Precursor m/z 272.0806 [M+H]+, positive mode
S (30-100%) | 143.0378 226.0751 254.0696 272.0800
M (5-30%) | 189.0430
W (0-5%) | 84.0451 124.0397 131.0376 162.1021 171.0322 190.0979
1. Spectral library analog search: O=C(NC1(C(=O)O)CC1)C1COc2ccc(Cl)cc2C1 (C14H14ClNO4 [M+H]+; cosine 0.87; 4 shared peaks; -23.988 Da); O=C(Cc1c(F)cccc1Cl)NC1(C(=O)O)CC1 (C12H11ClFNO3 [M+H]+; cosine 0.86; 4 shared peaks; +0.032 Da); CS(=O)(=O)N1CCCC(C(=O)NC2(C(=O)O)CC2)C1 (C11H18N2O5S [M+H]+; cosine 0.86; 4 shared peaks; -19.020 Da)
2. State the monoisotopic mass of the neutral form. 271.0724
3. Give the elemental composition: C11H14ClN3O3
4. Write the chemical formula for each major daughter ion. 254.0696 C11H13ClN3O2+; 226.0751 C10H13ClN3O+; 143.0378 C6H8ClN2+
5. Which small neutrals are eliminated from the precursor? H2O (water) to 254.0696, CH2O2 (formic acid (or H2O + CO)) to 226.0751
6. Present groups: carboxylic acid; amide; pyrazole; aryl chloride
7. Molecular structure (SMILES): Cc1nn(CC(=O)NC2(C(=O)O)CC2)c(C)c1Cl
8. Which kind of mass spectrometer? Bruker timsTOF Pro 2
9. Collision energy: 20 eV
10. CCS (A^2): 156.2
